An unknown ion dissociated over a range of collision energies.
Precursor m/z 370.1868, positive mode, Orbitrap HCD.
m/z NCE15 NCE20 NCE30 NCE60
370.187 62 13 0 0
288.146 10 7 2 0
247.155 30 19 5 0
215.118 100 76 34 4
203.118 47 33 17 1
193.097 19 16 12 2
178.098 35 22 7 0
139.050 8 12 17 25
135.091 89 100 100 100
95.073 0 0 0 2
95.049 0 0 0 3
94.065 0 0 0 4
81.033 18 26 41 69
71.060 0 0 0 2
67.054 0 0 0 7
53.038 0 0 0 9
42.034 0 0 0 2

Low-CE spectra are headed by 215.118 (C13H15N2O+); high-CE spectra are headed by 135.091 (C8H11N2+).
Adduct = [M+H]+
Fragments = 288.146 C14H18N5O2+; 215.118 C13H15N2O+; 178.098 C9H12N3O+; 139.050 C6H7N2O2+; 135.091 C8H11N2+; 81.033 C5H5O+
Formula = C19H23N5O3
Smiles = COc1nn(C)cc1C(=O)N(Cc1ccco1)Cc1nn(C)c2c1CCC2
